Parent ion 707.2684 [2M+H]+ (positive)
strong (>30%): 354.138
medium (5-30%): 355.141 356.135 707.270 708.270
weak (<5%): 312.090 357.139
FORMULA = C17H23NO5S
RDBE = 7
SMILES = CC(C)S(=O)c1ccc(C(=O)N(CC(=O)O)C2CCOCC2)cc1
INSTRUMENT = Bruker timsTOF Pro 2
COLLISION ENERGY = 20 eV
CCS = 259.4
